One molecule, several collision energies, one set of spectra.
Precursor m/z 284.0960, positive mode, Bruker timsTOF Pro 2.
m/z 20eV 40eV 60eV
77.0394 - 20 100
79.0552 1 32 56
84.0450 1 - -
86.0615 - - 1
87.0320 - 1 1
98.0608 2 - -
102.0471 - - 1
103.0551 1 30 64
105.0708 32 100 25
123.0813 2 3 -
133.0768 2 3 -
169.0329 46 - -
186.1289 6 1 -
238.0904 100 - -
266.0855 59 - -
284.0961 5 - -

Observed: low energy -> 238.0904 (C12H16NO2S+) base peak; high energy -> 77.0394 (C6H5+) base peak.
adduct	[M+H]+
fragments	266.0855 C13H16NO3S+, 238.0904 C12H16NO2S+, 169.0329 C8H9O2S+, 105.0708 C8H9+, 103.0551 C8H7+, 79.0552 C6H7+, 77.0394 C6H5+
formula	C13H17NO4S
smiles	CCc1cccc(S(=O)(=O)N2CCC(C(=O)O)C2)c1
